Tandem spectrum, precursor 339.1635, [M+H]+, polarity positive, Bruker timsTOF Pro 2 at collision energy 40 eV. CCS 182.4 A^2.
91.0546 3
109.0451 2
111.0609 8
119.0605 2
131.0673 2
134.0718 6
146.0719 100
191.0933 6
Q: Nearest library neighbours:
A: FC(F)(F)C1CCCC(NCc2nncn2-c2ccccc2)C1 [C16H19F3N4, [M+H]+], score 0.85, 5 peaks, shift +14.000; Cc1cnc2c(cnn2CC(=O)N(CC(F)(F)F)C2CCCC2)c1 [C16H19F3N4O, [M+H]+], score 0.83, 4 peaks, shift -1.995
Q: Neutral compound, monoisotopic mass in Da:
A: 338.1554
Q: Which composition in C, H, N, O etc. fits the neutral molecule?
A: C16H20F2N4O2
Q: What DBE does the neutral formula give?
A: 8
Q: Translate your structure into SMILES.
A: C1(O)(CNC(=O)Cn2nc(C)c3cccnc32)CCC(F)(F)CC1
